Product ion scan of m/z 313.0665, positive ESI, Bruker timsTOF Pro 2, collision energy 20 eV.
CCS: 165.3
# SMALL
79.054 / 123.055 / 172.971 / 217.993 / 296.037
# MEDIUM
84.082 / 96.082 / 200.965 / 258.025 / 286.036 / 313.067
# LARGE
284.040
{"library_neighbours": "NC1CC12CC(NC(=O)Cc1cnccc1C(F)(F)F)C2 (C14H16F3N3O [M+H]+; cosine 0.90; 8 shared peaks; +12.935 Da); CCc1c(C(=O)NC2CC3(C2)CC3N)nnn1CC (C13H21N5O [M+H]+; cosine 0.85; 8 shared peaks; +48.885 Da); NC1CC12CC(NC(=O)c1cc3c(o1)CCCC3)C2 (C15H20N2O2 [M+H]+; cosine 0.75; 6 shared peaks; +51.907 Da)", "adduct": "[M+H]+", "formula": "C12H17BrN4O", "smiles": "Cn1ncc(Br)c1CC(=O)NC1CC2(C1)CC2N"}
